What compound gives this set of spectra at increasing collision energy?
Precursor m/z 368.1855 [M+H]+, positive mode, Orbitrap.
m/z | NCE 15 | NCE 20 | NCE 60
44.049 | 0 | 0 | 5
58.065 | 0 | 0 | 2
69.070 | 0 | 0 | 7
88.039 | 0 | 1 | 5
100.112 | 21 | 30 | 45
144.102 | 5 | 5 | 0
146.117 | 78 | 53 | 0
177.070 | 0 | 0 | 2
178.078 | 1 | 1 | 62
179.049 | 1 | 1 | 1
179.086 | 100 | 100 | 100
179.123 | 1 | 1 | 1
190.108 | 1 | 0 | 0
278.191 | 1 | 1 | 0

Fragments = 179.086 C14H11+, 178.078 C14H10+, 146.117 C7H16NO2+, 100.112 C6H14N+
Formula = C22H25NO4
Class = Organic acids and derivatives > Carboxylic acids and derivatives > Amino acids, peptides, and analogues
Smiles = CCC(C)C(C(=O)O)N(C)C(=O)OCC1c2ccccc2-c2ccccc21
Name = Fmoc-N-Me-Ile-OH
